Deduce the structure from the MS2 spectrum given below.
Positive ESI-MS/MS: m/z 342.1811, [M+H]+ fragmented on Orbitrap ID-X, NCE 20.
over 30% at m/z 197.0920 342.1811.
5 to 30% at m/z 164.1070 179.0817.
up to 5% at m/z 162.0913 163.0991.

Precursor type [M+H]+; M(neutral) = 342.1811 - 1.0073 = 341.1738 Da.
For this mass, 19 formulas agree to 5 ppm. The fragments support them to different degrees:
C17H25F2N3S +0.3 ppm, 69%
C19H23N3O3 -0.3 ppm, 100%
C14H26F3N3OS -3.1 ppm, 69%
C16H24FN3O4 -3.7 ppm, 100%
Fragment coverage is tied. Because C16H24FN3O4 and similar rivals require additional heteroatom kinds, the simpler C19H23N3O3 is chosen (-0.3 ppm; RDBE 10).
Fragment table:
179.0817 C9H11N2O2+, loss of C10H13NO
164.1070 C10H14NO+, loss of C9H10N2O2
162.0913 C10H12NO+, loss of C9H12N2O2
Proposed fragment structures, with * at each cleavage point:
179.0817 *C(=O)c1n[nH]c2c1CC(C)OC2C
164.1070 *N1CCCc2cc(OC)ccc21
162.0913 *N1CCCc2cc(OC)ccc21
What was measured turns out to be COc1ccc2c(c1)CCCN2C(=O)c1n[nH]c2c1CC(C)OC2C, i.e. C19H23N3O3.
